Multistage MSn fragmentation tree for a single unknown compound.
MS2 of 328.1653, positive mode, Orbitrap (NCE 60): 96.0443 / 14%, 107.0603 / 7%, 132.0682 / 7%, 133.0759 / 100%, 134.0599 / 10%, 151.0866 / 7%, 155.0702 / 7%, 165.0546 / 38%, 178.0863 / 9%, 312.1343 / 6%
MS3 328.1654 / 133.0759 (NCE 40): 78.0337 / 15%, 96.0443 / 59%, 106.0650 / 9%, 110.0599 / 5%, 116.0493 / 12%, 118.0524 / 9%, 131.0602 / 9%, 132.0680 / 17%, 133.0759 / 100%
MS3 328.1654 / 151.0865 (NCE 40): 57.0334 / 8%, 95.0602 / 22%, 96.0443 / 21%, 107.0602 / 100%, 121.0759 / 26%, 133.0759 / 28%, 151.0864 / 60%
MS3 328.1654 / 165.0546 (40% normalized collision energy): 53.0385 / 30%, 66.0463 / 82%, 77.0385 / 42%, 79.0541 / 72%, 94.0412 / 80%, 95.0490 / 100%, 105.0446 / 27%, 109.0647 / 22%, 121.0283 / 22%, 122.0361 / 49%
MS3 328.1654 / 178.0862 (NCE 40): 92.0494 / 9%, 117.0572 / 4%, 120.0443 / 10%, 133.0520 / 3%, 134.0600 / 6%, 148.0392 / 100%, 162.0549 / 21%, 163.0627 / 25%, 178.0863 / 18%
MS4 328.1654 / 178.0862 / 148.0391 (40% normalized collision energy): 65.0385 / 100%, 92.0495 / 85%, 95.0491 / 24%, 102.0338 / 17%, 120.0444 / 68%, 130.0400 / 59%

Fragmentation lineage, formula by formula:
C18H22N3O3+, minus C10H13NO3 gives C8H9N2+
C18H22N3O3+, minus C9H13N3 gives C9H9O3+
C18H22N3O3+, minus C8H10N2O gives C10H12NO2+, minus C2H6 gives C8H6NO2+
- Which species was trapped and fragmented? [M+H]+
- Molecular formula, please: C18H21N3O3
- Candidate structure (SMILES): c1cc(C(=O)N(C)C2CN(c3ccccn3)C2)cc(OC)c1OC
